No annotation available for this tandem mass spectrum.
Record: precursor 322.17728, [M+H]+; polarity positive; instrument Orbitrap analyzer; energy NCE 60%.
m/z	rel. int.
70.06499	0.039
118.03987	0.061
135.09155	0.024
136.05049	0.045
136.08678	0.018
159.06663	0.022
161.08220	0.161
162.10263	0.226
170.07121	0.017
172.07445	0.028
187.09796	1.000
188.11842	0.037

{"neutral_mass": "321.1702", "formula": "C17H19N7", "groups": "piperazine, pyrimidine", "smiles": "c1nc2c(c(N3CCN(c4ncnc5[nH]ccc45)CC3)n1)CCC2"}
